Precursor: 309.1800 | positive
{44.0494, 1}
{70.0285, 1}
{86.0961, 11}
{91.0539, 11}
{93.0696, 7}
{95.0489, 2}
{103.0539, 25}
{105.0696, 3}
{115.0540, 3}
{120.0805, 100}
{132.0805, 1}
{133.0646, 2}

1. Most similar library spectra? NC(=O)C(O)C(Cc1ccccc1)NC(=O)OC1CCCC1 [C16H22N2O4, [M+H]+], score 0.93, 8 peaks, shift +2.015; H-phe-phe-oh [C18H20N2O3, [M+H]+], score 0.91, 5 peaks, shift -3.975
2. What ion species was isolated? [M+H]+
3. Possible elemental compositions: C11H25ClN6O2 (-0.1 ppm), C17H25FN2S (+1.5 ppm), C16H24N2O4 (-2.9 ppm), C15H27F2O2P (+3.4 ppm); 9 CHNOPSFCl formulas within 5 ppm
4. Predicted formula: C16H24N2O4
5. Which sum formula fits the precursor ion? C16H25N2O4+
6. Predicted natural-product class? Amino acids and Peptides / Small peptides / Dipeptides
7. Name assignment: Bestatin
8. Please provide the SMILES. CC(C)CC(NC(=O)C(O)C(N)Cc1ccccc1)C(=O)O
9. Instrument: Orbitrap ID-X
10. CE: NCE 60%
